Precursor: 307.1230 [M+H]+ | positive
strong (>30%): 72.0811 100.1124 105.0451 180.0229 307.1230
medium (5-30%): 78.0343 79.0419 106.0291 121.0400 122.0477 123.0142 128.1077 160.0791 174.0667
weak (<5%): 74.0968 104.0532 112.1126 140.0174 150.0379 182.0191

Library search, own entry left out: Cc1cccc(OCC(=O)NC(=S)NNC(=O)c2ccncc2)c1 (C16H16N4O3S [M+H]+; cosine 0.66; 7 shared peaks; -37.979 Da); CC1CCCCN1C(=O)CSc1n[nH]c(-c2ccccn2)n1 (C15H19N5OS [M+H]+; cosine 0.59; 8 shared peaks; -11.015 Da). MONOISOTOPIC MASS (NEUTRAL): 306.1150. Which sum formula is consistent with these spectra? C14H18N4O2S. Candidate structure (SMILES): C(=O)(C(C)Sc1nnc(-c2ccncc2)o1)N(CC)CC. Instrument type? Bruker timsTOF Pro 2. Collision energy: 20/40/60 eV combined. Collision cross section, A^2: 179.9.
